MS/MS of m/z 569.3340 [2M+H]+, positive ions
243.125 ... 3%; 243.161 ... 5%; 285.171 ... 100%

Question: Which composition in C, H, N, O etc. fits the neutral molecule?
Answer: C16H20N4O
Question: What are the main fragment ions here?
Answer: 285.171 C16H21N4O+; 243.161 C14H19N4+; 243.125 C13H15N4O+
Question: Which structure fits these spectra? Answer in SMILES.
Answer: c1(-c2ccc(C)c(NC(C)=O)c2)nnc2n1CCCCC2
Question: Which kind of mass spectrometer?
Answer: Bruker timsTOF Pro 2
Question: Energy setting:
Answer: 60 eV
Question: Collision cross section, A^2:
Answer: 236.3
